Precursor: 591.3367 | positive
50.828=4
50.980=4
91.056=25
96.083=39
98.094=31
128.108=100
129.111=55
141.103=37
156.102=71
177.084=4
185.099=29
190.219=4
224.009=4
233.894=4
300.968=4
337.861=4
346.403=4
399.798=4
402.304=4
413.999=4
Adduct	[2M+H]+
Neutral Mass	295.1644
Formula	C13H21N5O3
Groups	amide, lactam, methoxy
Smiles	COC1CCCCN(CC(=O)NCc2cnnn2C)C1=O
Name	2-(3-methoxy-2-oxoazepan-1-yl)-N-[(1-methyl-1H-1,2,3-triazol-5-yl)methyl]acetamide
Instrument	Bruker timsTOF Pro 2
Collision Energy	60 eV
Ccs	221.1
